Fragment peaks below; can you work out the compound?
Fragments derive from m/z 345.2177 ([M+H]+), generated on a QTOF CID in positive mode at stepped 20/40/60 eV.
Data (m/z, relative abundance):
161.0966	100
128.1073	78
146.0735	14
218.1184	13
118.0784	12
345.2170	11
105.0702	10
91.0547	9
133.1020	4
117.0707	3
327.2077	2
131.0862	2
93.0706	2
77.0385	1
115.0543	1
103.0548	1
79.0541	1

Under [M+H]+, neutral M equals 345.2177 - 1.0073 = 344.2104 Da.
Of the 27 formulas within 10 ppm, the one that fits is C20H28N2O3 (+1.3 ppm, RDBE 8).
Fragments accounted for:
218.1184 C13H16NO2+, loss of C7H13NO
161.0966 C11H13O+, loss of C9H16N2O2
146.0735 C10H10O+, loss of C10H19N2O2
133.1020 C10H13+, loss of C10H16N2O3
128.1073 C7H14NO+, loss of C13H15NO2
118.0784 C9H10+, loss of C11H19N2O3
91.0547 C7H7+, loss of C13H22N2O3
Matched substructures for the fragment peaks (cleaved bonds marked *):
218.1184 *C(=O)CNC(=O)c1ccc(C(C)(C)C)cc1
161.0966 *C(=O)c1ccc(C(C)(C)C)cc1
133.1020 *c1ccc(C(C)(C)C)cc1
128.1073 *N1CC2(CCOCC2)C1
The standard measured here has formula C20H28N2O3 and structure CC(C)(C)c1ccc(C(=O)NCC(=O)N2CC3(CCOCC3)C2)cc1.
